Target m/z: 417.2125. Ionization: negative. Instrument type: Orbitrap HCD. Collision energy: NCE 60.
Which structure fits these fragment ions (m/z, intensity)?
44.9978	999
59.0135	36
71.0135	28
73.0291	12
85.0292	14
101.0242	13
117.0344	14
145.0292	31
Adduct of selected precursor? [M+HCOO]-
Composition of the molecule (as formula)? C19H32O7
MS2 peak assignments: 59.0135 C2H3O2-; 44.9978 CHO2-
Are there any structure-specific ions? 59.0135 = acetate or sugar cross-ring ion
Total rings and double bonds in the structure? 4
Chemical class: Lipids and lipid-like molecules > Fatty Acyls > Fatty acyl glycosides
Substance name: 3,5,5-Trimethyl-4-[3-(beta-D-glucopyranosyloxy)butyl]-2-cyclohexene-1-one
Annotation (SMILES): CC1=CC(=O)CC(C)(C)C1CCC(C)OC1OC(CO)C(O)C(O)C1O
Natural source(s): Epimedium sagittatum, Epimedium grandiflorum
